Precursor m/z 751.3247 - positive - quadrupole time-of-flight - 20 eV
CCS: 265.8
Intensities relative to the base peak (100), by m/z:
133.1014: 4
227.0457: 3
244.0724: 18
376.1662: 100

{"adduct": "[2M+H]+", "fragments": "376.1662 C22H22N3O3+, 244.0724 C12H10N3O3+, 227.0457 C12H7N2O3+, 133.1014 C10H13+", "formula": "C22H21N3O3", "groups": "amide, benzene ring, furan, pyrimidine", "smiles": "CCc1ccc(C(C)NC(=O)Cn2cnc3c(oc4ccccc43)c2=O)cc1"}
